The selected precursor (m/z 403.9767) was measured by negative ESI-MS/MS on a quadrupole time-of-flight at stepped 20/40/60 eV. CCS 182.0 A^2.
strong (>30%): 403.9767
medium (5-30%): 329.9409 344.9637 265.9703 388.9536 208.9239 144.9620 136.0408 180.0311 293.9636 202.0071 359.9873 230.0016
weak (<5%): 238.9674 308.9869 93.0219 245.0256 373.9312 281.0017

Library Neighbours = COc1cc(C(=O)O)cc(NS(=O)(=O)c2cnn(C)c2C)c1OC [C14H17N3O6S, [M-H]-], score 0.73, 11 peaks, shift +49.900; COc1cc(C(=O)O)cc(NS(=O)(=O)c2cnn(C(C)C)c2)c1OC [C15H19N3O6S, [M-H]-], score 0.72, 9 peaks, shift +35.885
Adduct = [M-H]-
Candidate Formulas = C15H13Cl2NO6S (-0.2 ppm), C15H8F4NO4PS (-2.0 ppm), C12H10ClFN5O4PS (-5.9 ppm); 207 CHNOPSFCl formulas within 10 ppm
Formula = C15H13Cl2NO6S
Precursor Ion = C15H12Cl2NO6S-
Fragments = 388.9536 C14H9Cl2NO6S-; 359.9873 C14H12Cl2NO4S-; 344.9637 C13H9Cl2NO4S-; 329.9409 C12H6Cl2NO4S-; 208.9239 C6H3Cl2O2S-; 180.0311 C8H6NO4-; 144.9620 C6H3Cl2-; 136.0408 C7H6NO2-
Smiles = COc1cc(C(=O)O)cc(NS(=O)(=O)c2cc(Cl)ccc2Cl)c1OC
Name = 3-(2,5-dichlorobenzenesulfonamido)-4,5-dimethoxybenzoic acid
